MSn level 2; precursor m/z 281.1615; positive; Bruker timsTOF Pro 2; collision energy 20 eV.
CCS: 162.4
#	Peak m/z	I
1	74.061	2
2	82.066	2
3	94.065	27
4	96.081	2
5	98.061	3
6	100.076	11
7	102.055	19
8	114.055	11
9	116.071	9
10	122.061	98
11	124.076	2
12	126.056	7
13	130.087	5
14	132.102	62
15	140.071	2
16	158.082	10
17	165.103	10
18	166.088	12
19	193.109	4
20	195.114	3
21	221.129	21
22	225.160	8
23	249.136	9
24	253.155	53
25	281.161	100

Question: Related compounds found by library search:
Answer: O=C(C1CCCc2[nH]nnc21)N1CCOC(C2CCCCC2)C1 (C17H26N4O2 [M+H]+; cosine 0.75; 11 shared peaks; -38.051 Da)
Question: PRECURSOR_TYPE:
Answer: [M+H]+
Question: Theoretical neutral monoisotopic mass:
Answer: 280.1535
Question: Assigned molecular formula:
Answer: C13H20N4O3
Question: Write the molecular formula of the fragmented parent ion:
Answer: C13H21N4O3+
Question: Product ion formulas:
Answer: 166.088 C9H12NO2+, 132.102 C6H14NO2+, 122.061 C7H8NO+, 102.055 C4H8NO2+, 94.065 C6H8N+
Question: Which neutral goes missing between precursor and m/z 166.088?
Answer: C4H9N3O
Question: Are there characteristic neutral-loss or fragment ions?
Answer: 100.076 = methylene-morpholinium
Question: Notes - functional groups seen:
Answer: amide, methoxy, morpholine
Question: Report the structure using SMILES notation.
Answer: c12nn[nH]c1CCCC2C(=O)N1CCOC(COC)C1
Question: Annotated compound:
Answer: 4-[2-(methoxymethyl)morpholine-4-carbonyl]-4,5,6,7-tetrahydro-1H-1,2,3-benzotriazole
